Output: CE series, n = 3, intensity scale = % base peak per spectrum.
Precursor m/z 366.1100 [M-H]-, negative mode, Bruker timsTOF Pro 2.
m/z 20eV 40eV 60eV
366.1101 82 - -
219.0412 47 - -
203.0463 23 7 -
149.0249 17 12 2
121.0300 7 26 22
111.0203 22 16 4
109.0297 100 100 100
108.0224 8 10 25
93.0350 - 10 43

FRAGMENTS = 203.0463 C10H7N2O3-, 149.0249 C8H5O3-, 121.0300 C7H5O2-, 109.0297 C6H5O2-, 93.0350 C6H5O-
FORMULA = C19H17N3O5
SMILES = CCOc1ccc(-c2nonc2NC(=O)C2COc3ccccc3O2)cc1
